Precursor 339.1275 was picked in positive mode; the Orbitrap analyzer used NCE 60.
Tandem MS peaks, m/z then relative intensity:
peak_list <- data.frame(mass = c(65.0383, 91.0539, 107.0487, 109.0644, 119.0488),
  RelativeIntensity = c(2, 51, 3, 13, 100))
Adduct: [M+H]+
Formula: C18H18N4OS
Rdbe: 12
Smiles: n1cnc2sc3c(c2c1NNC(=O)c1ccccc1C)CCCC3
Name: 2-methyl-N'-(5,6,7,8-tetrahydro[1]benzothieno[2,3-d]pyrimidin-4-yl)benzohydrazide
